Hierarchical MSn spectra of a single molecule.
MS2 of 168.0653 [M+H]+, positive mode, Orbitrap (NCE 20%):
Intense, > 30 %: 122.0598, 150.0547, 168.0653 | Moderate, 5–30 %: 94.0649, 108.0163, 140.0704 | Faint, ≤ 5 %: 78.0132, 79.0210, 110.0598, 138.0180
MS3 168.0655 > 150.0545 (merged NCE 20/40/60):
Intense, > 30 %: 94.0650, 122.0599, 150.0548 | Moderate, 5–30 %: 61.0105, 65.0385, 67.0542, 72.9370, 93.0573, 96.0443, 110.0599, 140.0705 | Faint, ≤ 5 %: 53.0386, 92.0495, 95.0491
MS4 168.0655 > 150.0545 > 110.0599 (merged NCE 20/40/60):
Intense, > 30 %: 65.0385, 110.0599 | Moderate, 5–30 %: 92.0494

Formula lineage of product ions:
C8H10NO3+ -(H2O)-> C8H8NO2+ -(C2O)-> C6H8NO+
FORMULA: C8H9NO3
SMILES: Cc1ccn(CC(=O)O)c(=O)c1
